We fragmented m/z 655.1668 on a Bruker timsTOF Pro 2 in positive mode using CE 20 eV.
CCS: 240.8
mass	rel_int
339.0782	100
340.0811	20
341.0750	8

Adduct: [2M+Na]+
Formula: C16H16N2O3S
Precursor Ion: C32H32N4NaO6S2+
